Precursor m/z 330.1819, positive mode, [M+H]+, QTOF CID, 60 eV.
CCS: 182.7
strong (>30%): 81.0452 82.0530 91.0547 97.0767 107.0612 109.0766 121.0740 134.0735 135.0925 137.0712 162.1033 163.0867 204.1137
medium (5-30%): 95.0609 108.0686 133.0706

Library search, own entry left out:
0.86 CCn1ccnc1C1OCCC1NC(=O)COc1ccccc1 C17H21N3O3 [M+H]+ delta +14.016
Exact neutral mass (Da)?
329.1739
Candidate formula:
C18H23N3O3
What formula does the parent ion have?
C18H24N3O3+
Interpreted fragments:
162.1033 C9H12N3+; 109.0766 C6H9N2+; 91.0547 C7H7+
Structure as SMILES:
CCn1ccnc1C1OCCC1NC(=O)COc1ccc(C)cc1
